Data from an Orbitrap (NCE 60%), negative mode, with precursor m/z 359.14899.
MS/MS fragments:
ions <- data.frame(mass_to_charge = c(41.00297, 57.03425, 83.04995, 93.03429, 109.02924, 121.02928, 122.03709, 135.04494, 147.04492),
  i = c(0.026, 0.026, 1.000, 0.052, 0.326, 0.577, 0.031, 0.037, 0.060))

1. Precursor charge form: [M-H]-
2. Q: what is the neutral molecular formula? C20H24O6
3. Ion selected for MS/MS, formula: C20H23O6-
4. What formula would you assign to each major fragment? 147.04492 C9H7O2-, 121.02928 C7H5O2-, 109.02924 C6H5O2-, 93.03429 C6H5O-, 83.04995 C5H7O-
5. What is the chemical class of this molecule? Phenylpropanoids and polyketides > Diarylheptanoids > Linear diarylheptanoids
6. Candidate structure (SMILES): COC(CCC(=O)CCc1ccc(O)c(O)c1)Cc1ccc(O)c(O)c1
